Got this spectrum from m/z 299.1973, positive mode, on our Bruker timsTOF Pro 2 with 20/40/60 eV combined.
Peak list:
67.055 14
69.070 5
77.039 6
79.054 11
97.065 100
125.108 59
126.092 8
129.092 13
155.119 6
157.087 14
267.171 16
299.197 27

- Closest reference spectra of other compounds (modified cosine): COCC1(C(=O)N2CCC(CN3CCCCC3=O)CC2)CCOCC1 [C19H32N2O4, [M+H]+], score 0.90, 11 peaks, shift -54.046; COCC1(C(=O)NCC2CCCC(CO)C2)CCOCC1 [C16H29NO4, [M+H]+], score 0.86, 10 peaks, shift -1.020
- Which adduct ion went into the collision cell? [M+H]+
- So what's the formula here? C15H26N2O4
- What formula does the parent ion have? C15H27N2O4+
- Losses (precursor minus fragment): CH4O (methanol) to 267.171
- Canonical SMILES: COCC1(C(=O)N2CCCC(CC(N)=O)C2)CCOCC1
